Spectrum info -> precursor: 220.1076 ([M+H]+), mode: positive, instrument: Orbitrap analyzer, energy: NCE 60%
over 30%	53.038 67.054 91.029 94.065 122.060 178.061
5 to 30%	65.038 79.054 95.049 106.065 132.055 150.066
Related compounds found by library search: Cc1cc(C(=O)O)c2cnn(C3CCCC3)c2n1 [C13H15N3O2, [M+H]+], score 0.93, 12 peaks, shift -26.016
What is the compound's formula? C11H13N3O2
Putative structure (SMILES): Cc1cc(C(=O)O)c2cnn(C(C)C)c2n1
